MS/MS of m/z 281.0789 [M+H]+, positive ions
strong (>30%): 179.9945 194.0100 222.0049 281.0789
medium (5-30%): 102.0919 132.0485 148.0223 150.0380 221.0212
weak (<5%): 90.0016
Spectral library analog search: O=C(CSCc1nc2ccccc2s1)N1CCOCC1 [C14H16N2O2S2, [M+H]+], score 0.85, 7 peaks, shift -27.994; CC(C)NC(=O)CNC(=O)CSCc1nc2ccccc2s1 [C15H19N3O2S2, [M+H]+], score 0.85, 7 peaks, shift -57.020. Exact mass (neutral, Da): 280.0704. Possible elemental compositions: C15H11F3O2 (+1.8 ppm), C11H13N4O3P (-3.2 ppm), C13H16N2OS2 (+4.4 ppm), C10H12ClF3N4 (+4.9 ppm); 44 CHNOPSFCl formulas within 10 ppm. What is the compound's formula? C13H16N2OS2. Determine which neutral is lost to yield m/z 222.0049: C3H9N. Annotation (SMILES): C(SCC(=O)NC(C)C)c1nc2ccccc2s1. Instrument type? Bruker timsTOF Pro 2. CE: 20 eV.
